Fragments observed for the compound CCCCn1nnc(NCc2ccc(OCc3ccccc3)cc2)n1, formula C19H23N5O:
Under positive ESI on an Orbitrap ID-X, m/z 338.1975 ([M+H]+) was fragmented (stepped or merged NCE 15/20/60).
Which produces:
  42.0336, int 0.05
  57.0696, int 0.04 = C4H9+
  70.0396, int 0.05
  91.0538, int 0.16 = C7H7+
  98.0457, int 0.07 = C2H4N5+
  154.1085, int 1.00 = C6H12N5+
